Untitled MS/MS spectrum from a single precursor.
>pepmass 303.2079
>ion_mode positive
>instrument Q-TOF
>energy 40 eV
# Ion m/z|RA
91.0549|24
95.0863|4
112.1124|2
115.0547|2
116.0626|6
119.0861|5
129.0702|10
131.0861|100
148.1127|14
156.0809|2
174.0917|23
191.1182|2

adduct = [M+H]+
fragments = 174.0917 C11H12NO+; 148.1127 C10H14N+; 131.0861 C10H11+; 129.0702 C10H9+; 91.0549 C7H7+
formula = C18H26N2O2
name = N-[2-(2-hydroxyethyl)cyclopentyl]-2,3,4,5-tetrahydro-1H-3-benzazepine-3-carboxamide
smiles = O=C(NC1CCCC1CCO)N1CCc2ccccc2CC1
